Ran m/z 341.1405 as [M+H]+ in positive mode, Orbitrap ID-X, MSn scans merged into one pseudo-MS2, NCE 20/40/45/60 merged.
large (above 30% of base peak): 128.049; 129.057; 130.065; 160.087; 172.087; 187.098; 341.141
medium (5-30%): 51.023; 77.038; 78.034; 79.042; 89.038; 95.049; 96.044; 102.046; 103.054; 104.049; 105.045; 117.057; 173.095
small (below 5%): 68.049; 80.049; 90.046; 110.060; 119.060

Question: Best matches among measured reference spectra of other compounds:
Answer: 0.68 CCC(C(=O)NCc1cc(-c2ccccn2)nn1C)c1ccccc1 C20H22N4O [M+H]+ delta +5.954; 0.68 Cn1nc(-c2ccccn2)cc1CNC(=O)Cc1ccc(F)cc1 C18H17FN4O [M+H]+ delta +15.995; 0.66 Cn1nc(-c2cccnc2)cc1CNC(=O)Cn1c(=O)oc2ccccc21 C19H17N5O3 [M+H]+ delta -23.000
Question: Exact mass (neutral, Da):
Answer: 340.1336
Question: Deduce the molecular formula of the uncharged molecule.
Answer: C18H17FN4O2
Question: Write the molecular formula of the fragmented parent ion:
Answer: C18H18FN4O2+
Question: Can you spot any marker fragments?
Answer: 77.038 = phenyl
Question: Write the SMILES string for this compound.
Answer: Cn1nc(-c2ccccn2)cc1CNC(=O)COc1ccccc1F
